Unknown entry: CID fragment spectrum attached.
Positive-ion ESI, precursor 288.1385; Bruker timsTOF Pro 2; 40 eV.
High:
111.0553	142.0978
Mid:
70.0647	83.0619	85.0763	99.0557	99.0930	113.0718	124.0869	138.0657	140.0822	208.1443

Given [M+H]+, one obtains M = 288.1385 - 1.0073 = 287.1312 Da.
Formula: C12H21N3O3S, +3.0 ppm, RDBE 4 (one of 26 candidates at 10 ppm).
Going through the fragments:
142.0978 C6H12N3O+, loss of C6H10O2S
140.0822 C6H10N3O+, loss of C6H12O2S
113.0718 C5H9N2O+, loss of C7H13NO2S
111.0553 C5H7N2O+, loss of C7H15NO2S
99.0557 C4H7N2O+, loss of C8H15NO2S
Correct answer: CC1CC(CS(=O)(=O)N2CCN3C(=O)NCC3C2)C1 with formula C12H21N3O3S
